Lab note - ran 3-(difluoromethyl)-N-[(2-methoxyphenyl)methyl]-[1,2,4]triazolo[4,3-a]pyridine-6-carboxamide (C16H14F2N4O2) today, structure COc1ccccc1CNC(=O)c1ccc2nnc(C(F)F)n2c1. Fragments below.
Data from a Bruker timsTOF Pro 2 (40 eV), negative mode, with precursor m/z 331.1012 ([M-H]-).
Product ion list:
91.0312 (3), 100.0195 (6, C7H2N-), 118.0411 (10, C6H4N3-), 148.0320 (100, C7H3FN3-), 168.0384 (61, C7H4F2N3-), 248.0589 (4), 299.0763 (4, C15H9F2N4O-)
Collision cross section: 178.1
